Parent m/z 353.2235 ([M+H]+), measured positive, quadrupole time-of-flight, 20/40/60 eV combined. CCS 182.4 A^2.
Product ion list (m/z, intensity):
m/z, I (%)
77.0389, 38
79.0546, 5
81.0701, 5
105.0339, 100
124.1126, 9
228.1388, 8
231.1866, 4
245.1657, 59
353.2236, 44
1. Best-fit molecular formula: C22H28N2O2
2. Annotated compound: N-[1-(1-benzoylpiperidin-4-yl)cyclopropyl]hept-6-ynamide
3. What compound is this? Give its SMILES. C#CCCCCC(=O)NC1(C2CCN(C(=O)c3ccccc3)CC2)CC1
